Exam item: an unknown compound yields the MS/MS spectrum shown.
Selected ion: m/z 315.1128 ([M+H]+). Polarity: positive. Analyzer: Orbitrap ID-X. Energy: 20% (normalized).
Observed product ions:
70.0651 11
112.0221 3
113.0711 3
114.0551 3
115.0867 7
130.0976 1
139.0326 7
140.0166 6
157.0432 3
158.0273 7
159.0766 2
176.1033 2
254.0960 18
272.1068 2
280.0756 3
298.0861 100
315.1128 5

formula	C12H18N4O4S
smiles	Cc1nc(CC(=O)NC(CCCNC(N)=O)C(=O)O)cs1
